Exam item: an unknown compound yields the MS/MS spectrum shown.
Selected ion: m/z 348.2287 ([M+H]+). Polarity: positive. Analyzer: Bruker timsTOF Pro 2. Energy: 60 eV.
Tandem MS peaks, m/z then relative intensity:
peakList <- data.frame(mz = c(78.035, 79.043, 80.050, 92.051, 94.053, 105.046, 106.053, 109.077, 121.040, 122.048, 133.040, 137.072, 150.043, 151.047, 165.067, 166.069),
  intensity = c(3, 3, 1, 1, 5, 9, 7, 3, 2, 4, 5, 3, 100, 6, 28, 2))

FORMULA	C19H29N3O3
SMILES	COc1ncc(C)cc1NC(=O)N1CCC(OCC2CCCC2)CC1
